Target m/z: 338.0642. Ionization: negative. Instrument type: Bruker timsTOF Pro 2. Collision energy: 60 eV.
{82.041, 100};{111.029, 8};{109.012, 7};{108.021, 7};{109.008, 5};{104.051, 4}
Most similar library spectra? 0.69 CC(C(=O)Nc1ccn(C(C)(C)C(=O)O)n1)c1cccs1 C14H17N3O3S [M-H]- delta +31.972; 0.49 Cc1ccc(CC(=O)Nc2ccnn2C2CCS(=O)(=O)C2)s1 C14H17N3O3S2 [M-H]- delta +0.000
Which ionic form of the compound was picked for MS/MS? [M-H]-
Neutral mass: 339.0711
Possible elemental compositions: C14H17N3O3S2 (+1.0 ppm), C11H18FN3O4S2 (-2.4 ppm), C17H11ClFN5 (+8.2 ppm), C12H16F2NO6P (+9.3 ppm); 91 CHNOPSFCl formulas within 10 ppm
Deduce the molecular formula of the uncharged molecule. C14H17N3O3S2
Which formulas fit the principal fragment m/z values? 109.012 C6H5S-, 108.021 C4H2N3O-, 82.041 C3H4N3-
double_bond_equivalents: 8
Structure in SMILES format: O=C(CCc1cccs1)Nc1ccnn1C1CCS(=O)(=O)C1
